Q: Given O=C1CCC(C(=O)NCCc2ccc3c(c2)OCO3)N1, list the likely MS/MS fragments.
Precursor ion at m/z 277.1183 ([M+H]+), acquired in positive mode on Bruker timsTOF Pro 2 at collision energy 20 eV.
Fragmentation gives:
<peaks>
84.044,24
119.049,3
149.061,100
166.087,57
232.098,4
277.118,43
</peaks>
Collision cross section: 152.1
